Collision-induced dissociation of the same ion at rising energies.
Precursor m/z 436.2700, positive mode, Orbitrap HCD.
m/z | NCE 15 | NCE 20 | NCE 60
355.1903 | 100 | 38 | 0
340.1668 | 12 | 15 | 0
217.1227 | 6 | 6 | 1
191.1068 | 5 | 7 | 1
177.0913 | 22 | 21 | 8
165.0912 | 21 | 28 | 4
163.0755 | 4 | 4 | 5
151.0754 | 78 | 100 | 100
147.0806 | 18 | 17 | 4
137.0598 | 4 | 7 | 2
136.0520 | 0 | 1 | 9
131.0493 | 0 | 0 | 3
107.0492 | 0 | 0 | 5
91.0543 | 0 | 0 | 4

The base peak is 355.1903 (C22H27O4+) when the collision energy is low and 151.0754 (C9H11O2+) when it is high.
Precursor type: [M+NH4]+. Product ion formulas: 355.1903 C22H27O4+, 340.1668 C21H24O4+, 177.0913 C11H13O2+, 165.0912 C10H13O2+, 151.0754 C9H11O2+, 147.0806 C10H11O+. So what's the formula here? C24H34O6. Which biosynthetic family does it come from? Shikimates and Phenylpropanoids; Lignans; Dibenzylbutane lignans. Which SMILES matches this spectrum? COCC(Cc1ccc(OC)c(OC)c1)C(COC)Cc1ccc(OC)c(OC)c1. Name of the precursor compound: Phyllanthin. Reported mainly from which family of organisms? Phyllanthaceae.
